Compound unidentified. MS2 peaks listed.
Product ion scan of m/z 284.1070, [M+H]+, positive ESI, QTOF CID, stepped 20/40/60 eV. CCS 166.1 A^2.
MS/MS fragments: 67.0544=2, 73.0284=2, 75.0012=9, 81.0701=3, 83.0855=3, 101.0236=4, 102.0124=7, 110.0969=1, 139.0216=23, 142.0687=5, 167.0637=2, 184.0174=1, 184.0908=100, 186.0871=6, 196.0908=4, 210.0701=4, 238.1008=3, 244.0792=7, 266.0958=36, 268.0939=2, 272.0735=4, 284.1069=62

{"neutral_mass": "283.0991", "precursor_ion": "C12H18N3O3S+", "fragments": "266.0958 C12H16N3O2S+; 196.0908 C9H14N3S+; 184.0908 C8H14N3S+; 102.0124 C2H4N3S+; 101.0236 C4H5O3+", "neutral_losses": "H2O (water) to 266.0958", "formula": "C12H17N3O3S", "rdbe": "6", "groups": "carboxylic acid; amide", "smiles": "O=C(O)CCC(=O)Nc1nnc(C2CCCCC2)s1", "name": "3-[(5-cyclohexyl-1,3,4-thiadiazol-2-yl)carbamoyl]propanoic acid"}
